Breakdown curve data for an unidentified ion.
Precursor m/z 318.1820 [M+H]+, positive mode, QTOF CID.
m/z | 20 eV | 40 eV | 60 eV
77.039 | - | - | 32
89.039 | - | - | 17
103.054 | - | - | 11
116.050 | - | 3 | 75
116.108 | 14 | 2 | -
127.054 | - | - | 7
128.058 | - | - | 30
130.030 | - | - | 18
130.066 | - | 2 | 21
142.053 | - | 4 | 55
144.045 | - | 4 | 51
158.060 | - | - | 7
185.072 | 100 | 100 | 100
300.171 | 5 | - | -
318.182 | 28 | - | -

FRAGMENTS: 185.072 C11H9N2O+, 142.053 C9H6N2+, 116.108 C6H14NO+, 77.039 C6H5+
FORMULA: C17H23N3O3
SMILES: CN(CC(C)(CO)CO)C(=O)c1cn(C)nc1-c1ccccc1
